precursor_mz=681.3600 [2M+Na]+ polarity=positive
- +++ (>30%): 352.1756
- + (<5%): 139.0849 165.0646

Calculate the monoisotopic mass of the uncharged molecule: 329.1852
What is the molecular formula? C17H23N5O2
Which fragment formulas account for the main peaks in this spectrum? 352.1756 C17H23N5NaO2+
Translate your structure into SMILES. CC(NC(=O)NCc1cccc(-c2cnn(C)c2)c1)C(=O)N(C)C
Instrument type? Bruker timsTOF Pro 2
Which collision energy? stepped 20/40/60 eV
Collision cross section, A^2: 243.9
